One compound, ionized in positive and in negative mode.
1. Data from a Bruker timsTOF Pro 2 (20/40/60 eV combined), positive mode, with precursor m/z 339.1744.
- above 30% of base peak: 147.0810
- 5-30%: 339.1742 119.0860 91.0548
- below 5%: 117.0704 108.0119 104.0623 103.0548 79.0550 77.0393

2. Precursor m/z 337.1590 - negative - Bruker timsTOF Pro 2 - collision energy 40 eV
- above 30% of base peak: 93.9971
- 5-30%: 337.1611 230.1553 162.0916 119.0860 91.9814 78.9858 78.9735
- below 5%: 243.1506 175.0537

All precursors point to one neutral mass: 338.1671 from 339.1744 as [M+H]+; 338.1663 from 337.1590 as [M-H]-.
formula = C17H26N2O3S
fragments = from the [M+H]+ precursor, 147.0810 C10H11O+, 119.0860 C9H11+
smiles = Cc1cc(C)c(C(=O)N2CCC(CNS(C)(=O)=O)CC2)c(C)c1
name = N-{[1-(2,4,6-trimethylbenzoyl)piperidin-4-yl]methyl}methanesulfonamide
